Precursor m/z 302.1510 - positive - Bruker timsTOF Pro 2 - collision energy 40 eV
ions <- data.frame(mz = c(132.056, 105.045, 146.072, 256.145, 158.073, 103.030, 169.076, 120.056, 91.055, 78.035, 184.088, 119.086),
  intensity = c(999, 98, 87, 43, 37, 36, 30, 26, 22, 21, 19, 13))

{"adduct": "[M+H]+", "candidate_formulas": "C16H19N3O3 (+3.6 ppm), C14H21F2N3S (+4.3 ppm), C14H16FN7 (-4.6 ppm); 30 CHNOPSFCl formulas within 10 ppm", "formula": "C16H19N3O3", "fragments": "256.145 C15H18N3O+; 169.076 C11H9N2+; 158.073 C9H8N3+; 146.072 C8H8N3+; 132.056 C7H6N3+; 105.045 C6H5N2+; 103.030 C6H3N2+", "smiles": "N#Cc1cccnc1N1CCC(C2CCC(C(=O)O)O2)CC1"}
